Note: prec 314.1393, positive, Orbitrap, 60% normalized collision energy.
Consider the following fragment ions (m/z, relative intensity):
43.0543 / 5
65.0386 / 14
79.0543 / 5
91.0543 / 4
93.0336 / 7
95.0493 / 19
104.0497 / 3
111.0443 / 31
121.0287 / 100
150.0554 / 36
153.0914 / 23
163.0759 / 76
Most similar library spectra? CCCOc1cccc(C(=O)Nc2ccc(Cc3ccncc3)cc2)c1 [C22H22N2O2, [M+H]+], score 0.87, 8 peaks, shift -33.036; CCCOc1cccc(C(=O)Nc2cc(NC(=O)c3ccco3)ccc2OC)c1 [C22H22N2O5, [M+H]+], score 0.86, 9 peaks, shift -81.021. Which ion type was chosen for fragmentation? [M+H]+. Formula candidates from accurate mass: C18H19NO4 (+2.0 ppm), C8H17F2N7O4 (+3.2 ppm), C10H23N3O6S (+4.0 ppm); 16 CHNOPSFCl formulas within 5 ppm. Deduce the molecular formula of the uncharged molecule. C18H19NO4. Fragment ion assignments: 163.0759 C10H11O2+, 150.0554 C8H8NO2+, 121.0287 C7H5O2+. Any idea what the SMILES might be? CCCOc1cccc(C(=O)Nc2ccc3c(c2)OCCO3)c1.
